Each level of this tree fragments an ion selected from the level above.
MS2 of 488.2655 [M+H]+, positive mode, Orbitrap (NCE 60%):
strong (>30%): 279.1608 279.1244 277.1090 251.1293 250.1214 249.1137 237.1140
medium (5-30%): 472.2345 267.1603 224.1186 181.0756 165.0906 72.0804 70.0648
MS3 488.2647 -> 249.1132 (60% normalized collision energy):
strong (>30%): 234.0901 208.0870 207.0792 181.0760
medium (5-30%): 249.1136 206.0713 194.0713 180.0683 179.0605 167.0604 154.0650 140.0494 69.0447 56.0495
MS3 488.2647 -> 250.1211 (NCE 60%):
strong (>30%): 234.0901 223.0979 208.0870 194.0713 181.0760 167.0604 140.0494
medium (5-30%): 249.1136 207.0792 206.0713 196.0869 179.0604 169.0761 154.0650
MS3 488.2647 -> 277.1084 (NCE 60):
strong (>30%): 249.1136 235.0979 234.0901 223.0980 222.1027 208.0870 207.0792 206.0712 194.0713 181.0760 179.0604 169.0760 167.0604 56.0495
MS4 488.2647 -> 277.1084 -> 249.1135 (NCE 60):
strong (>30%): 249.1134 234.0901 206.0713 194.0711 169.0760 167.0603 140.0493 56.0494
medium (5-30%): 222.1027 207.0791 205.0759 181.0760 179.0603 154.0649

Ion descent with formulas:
C28H34N5O3+ -(C13H21NO3)-> C15H13N4+
C28H34N5O3+ -(C13H20NO3)-> C15H14N4+
C28H34N5O3+ -(C12H21NO2)-> C16H13N4O+ -(CO)-> C15H13N4+
1. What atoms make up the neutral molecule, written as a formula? C28H33N5O3
2. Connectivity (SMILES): CCN(CC)c1ncnc2c(-c3ccccc3)cn(CC(=O)NCCc3ccc(OC)c(OC)c3)c12
3. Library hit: 2-[4-(diethylamino)-7-phenyl-5H-pyrrolo[3,2-d]pyrimidin-5-yl]-N-[2-(3,4-dimethoxyphenyl)ethyl]acetamide
